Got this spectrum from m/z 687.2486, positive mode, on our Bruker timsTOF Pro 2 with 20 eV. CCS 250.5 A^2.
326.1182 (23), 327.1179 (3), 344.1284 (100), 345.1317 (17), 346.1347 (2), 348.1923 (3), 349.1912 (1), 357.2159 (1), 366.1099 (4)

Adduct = [2M+H]+
Formula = C14H21N3O5S
